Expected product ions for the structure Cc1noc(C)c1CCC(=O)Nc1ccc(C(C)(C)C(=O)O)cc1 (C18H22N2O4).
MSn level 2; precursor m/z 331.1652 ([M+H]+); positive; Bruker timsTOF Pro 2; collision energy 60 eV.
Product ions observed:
BEGIN PEAKS
134.0968|76 "C9H12N+"
119.0735|34 "C8H9N+"
115.0551|47 "C9H7+"
110.0604|43 "C6H8NO+"
106.0655|100 "C7H8N+"
94.0650|44 "C6H8N+"
91.0543|46
68.0496|55 "C4H6N+"
END PEAKS
